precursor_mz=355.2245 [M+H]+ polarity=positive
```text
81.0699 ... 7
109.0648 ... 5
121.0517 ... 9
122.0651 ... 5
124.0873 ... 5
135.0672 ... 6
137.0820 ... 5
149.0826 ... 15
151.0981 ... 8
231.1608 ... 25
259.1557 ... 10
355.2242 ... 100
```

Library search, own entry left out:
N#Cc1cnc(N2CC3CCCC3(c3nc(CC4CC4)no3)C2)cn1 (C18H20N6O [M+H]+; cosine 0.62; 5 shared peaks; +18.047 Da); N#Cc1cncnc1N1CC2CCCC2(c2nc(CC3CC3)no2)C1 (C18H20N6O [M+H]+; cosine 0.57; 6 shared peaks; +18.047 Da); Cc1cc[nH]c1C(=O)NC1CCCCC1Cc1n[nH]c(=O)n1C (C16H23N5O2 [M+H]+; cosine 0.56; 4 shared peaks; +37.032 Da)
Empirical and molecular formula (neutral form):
C19H26N6O
What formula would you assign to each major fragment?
151.0981 C7H11N4+; 149.0826 C7H9N4+; 135.0672 C6H7N4+; 121.0517 C5H5N4+; 81.0699 C6H9+
Please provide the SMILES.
c1cnc(N2CC3CCCC3(c3nc(CC4CC4)no3)C2)c(NCC)n1
MS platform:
Bruker timsTOF Pro 2
Collision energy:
stepped 20/40/60 eV
Collision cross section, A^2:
186.9
